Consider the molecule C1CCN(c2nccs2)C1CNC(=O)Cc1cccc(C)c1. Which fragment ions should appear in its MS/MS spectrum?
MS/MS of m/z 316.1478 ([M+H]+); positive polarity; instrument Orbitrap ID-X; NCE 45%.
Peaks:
- Minor (up to 5%): 67.054 [C5H7+] 84.080 [C5H10N+] 134.096 [C9H12N+]
- Intermediate (5 to 30%): 105.070 [C8H9+] 139.032 [C6H7N2S+] 184.090 [C8H14N3S+] 316.148 [C17H22N3OS+]
- Dominant (over 30%): 113.016 [C4H5N2S+] 167.063 [C8H11N2S+]
